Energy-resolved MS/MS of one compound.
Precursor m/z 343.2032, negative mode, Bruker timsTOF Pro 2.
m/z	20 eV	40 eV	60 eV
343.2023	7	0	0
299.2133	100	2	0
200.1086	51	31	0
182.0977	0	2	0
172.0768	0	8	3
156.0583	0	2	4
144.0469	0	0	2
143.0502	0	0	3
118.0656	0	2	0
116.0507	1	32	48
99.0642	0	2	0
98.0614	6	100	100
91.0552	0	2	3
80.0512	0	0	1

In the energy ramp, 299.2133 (C19H27N2O-) starts as the base peak and 98.0614 (C5H8NO-) ends as it.
Identify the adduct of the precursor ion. [M-H]-. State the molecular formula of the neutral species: C20H28N2O3. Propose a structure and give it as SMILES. CC1CCCCN1Cc1ccccc1CNC(=O)C1(C(=O)O)CCC1.
